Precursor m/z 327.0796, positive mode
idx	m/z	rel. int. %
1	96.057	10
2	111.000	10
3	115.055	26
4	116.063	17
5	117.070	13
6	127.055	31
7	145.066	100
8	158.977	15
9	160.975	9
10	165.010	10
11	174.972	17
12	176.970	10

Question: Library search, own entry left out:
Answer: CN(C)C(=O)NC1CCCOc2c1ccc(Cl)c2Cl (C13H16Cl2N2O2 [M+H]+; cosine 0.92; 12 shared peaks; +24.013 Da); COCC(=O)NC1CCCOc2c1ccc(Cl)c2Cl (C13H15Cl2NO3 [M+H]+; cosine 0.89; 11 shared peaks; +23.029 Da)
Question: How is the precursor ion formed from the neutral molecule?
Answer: [M+H]+
Question: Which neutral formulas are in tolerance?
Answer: C12H14F4N2O2S (+3.4 ppm), C14H16Cl2N4O (+6.8 ppm), C9H18F4N2O2S2 (-6.9 ppm); 88 CHNOPSFCl formulas within 10 ppm
Question: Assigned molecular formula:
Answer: C14H16Cl2N4O
Question: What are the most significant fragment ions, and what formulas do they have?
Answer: 174.972 C7H5Cl2O+, 165.010 C9H6ClO+, 158.977 C7H5Cl2+, 145.066 C10H9O+, 111.000 C6H4Cl+, 96.057 C4H6N3+
Question: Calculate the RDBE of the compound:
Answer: 8
Question: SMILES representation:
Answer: Cn1ncc(CNC2CCCOc3c2ccc(Cl)c3Cl)n1
Question: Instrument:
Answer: Bruker timsTOF Pro 2
Question: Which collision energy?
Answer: 60 eV
Question: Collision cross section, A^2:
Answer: 173.6
